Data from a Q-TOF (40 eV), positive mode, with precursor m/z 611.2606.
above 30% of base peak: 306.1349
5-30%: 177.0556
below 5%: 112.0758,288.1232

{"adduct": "[2M+H]+", "formula": "C16H19NO5", "fragments": "306.1349 C16H20NO5+, 177.0556 C10H9O3+, 112.0758 C6H10NO+", "smiles": "CC1(C(=O)O)CCN(C(=O)c2ccc3c(c2)OCCCO3)C1"}
